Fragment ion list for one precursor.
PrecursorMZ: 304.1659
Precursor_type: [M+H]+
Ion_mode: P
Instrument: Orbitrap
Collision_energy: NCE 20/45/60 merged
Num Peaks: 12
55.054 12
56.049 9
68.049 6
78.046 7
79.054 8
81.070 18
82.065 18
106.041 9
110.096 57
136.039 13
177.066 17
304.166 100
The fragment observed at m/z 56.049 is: C3H6N+. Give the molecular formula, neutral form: C16H21N3O3. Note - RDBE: 8. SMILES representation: CN(C(=O)Cc1ccc([N+](=O)[O-])cc1)C1CN2CCC1CC2.
